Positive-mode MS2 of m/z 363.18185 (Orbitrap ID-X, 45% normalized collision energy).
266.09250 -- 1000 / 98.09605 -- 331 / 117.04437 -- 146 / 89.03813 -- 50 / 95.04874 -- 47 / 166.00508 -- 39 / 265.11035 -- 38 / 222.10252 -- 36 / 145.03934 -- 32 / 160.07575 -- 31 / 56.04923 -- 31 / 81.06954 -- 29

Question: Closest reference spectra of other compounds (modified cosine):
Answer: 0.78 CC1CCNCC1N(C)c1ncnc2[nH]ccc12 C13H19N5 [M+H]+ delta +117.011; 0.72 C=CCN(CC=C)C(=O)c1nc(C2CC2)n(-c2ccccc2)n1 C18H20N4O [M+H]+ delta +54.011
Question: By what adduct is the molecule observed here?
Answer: [M+H]+
Question: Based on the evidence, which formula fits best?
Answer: C21H22N4O2
Question: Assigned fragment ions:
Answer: 266.09250 C15H12N3O2+; 222.10252 C14H12N3+; 98.09605 C6H12N+; 95.04874 C6H7O+; 56.04923 C3H6N+
Question: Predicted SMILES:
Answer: c1cccc(-c2nc(C(=O)N3CC(C)OC(C)C3)nn2-c2ccccc2)c1
